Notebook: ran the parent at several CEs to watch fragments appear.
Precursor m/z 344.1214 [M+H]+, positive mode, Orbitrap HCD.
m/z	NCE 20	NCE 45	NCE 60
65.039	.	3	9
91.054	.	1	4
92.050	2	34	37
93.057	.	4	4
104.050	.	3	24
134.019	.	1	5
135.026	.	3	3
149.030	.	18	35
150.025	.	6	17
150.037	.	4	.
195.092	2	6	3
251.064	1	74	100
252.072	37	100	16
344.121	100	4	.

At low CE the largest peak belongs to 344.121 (C21H18N3S+); by high CE, 251.064 (C15H11N2S+) is largest.
fragments	252.072 C15H12N2S+, 251.064 C15H11N2S+, 92.050 C6H6N+
formula	C21H17N3S
smiles	c1ccc(N=c2scc(-c3ccccc3)n2Cc2cccnc2)cc1
